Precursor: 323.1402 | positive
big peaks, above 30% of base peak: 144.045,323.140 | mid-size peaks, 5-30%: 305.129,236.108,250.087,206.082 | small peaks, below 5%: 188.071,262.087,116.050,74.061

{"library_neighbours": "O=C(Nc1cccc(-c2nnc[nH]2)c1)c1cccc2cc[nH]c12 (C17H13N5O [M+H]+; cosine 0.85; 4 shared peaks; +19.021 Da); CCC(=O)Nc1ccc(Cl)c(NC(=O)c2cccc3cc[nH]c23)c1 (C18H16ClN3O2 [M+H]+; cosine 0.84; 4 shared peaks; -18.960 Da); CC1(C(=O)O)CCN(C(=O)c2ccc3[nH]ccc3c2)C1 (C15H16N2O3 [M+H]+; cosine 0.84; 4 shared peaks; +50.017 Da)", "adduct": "[M+H]+", "formula": "C19H18N2O3", "rdbe": "12", "smiles": "O=C(c1cccc2[nH]ccc12)N1CCOC(c2cccc(O)c2)C1", "instrument": "Bruker timsTOF Pro 2", "collision_energy": "20 eV", "ccs": "178.7"}
